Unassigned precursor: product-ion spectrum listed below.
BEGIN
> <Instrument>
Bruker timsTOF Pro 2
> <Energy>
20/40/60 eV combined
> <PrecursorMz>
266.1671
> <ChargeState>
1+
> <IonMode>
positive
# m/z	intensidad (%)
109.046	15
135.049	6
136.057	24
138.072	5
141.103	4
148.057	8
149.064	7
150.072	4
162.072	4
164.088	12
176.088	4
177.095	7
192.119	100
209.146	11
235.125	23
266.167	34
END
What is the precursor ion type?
[M+H]+
Which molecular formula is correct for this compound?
C14H20FN3O
In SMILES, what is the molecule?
CNC(=O)NC1CCCN(c2ccc(F)cc2C)C1
